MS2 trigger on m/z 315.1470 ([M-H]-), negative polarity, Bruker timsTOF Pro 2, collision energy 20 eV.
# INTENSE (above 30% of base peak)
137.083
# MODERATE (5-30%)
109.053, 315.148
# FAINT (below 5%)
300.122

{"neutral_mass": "316.1535", "precursor_ion": "C16H19N4O3-", "fragments": "300.122 C15H16N4O3-, 137.083 C6H9N4-, 109.053 C4H5N4-", "neutral_losses": "CH3 (a methyl radical) to 300.122", "formula": "C16H20N4O3", "rdbe": "9", "groups": "amide, methoxy, benzene ring", "smiles": "COc1ccc(CC(=O)NC2(c3nnc[nH]3)CCC2)cc1OC", "name": "2-(3,4-dimethoxyphenyl)-N-[1-(4H-1,2,4-triazol-3-yl)cyclobutyl]acetamide"}
